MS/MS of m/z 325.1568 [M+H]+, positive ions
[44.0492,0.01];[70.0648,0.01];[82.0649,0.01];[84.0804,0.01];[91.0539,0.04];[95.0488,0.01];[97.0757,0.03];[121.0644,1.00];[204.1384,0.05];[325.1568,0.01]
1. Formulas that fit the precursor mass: C9H18F6N6 (-0.6 ppm), C17H25O4P (+1.5 ppm), C15H26ClFO4 (-2.6 ppm), C16H24N2O3S (-3.8 ppm); 20 CHNOPSFCl formulas within 5 ppm
2. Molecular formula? C16H24N2O3S
3. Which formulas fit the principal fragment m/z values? 204.1384 C13H18NO+, 121.0644 C8H9O+, 91.0539 C7H7+
4. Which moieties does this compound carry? methoxy, tertiary amine, sulfonamide, benzene ring, piperidine
5. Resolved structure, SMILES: C1(NS(=O)(=O)C2CC2)CCCN(Cc2cccc(OC)c2)C1
6. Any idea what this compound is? N-{1-[(3-methoxyphenyl)methyl]piperidin-3-yl}cyclopropanesulfonamide
7. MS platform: Orbitrap ID-X
8. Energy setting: 45% (normalized)
